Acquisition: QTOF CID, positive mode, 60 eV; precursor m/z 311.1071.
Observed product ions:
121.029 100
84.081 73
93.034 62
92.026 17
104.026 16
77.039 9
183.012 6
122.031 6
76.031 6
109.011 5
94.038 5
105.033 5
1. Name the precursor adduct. [M+H]+
2. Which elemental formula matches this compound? C14H18N2O4S
3. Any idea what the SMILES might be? CS(=O)(=O)c1ccc(C(=O)NC2CCCCNC2=O)cc1
